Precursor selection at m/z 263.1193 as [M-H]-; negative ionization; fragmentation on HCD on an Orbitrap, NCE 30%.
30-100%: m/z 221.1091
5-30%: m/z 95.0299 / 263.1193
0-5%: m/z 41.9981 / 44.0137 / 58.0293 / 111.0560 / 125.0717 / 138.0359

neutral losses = C2H2O (ketene) to 221.1091
formula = C14H17FN2O2
smiles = C1CN(C(C)=O)CCC1NC(=O)c1ccc(F)cc1
